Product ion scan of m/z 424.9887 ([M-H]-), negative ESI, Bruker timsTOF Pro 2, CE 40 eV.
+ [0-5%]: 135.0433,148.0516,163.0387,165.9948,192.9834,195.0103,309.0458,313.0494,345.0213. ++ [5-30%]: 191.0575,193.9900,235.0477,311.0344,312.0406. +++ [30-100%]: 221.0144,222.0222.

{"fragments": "345.0213 C15H10ClN4O2S-; 235.0477 C9H7N4O4-; 191.0575 C8H7N4O2-", "formula": "C16H12Cl2N4O4S", "smiles": "O=C(O)CCc1nc2c(=O)[nH]c(SCc3c(Cl)cccc3Cl)nc2nc1O"}
